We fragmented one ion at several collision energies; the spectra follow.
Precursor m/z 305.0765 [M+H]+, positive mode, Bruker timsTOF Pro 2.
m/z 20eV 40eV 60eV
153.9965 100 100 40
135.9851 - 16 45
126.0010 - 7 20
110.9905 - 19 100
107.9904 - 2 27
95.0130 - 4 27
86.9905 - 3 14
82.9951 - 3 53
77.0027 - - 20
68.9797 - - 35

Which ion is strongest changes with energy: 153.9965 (C6H4NO2S+) at the low end, 110.9905 (C5H3OS+) at the high end.
Key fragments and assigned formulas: 153.9965 C6H4NO2S+, 135.9851 C6H2NOS+, 126.0010 C5H4NOS+, 110.9905 C5H3OS+, 107.9904 C5H2NS+, 82.9951 C4H3S+
Formula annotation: C15H13FN2O2S
Tentative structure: NC(=O)c1csc(C(=O)NC2(c3cccc(F)c3)CC2)c1
